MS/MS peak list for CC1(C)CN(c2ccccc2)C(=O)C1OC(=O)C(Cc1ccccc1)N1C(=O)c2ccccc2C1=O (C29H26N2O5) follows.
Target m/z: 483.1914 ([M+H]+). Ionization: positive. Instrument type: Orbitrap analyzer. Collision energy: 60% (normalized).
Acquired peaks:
69.0695 = 17% | 103.0538 = 23% | 130.0283 = 9% | 148.0387 = 2% | 188.1065 = 5% | 195.0800 = 5% | 205.0644 = 9% | 223.0750 = 10% | 232.0752 = 100% | 250.0857 = 21%
